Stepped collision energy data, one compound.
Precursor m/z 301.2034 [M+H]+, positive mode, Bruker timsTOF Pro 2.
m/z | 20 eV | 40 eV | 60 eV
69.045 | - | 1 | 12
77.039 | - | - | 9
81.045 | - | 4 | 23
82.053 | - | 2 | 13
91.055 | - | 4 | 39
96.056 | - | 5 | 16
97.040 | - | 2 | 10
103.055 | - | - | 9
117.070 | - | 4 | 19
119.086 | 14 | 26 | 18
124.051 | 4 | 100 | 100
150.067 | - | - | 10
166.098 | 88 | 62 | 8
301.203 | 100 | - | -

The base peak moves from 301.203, C17H25N4O+, at the lowest energy to 124.051, C5H6N3O+, at the highest.
FRAGMENTS: 166.098 C8H12N3O+; 150.067 C7H8N3O+; 124.051 C5H6N3O+; 119.086 C9H11+; 117.070 C9H9+; 96.056 C4H6N3+; 91.055 C7H7+; 82.053 C4H6N2+
FORMULA: C17H24N4O
SMILES: Cc1ccccc1CCNC(=O)Nc1cn(C)nc1C(C)C
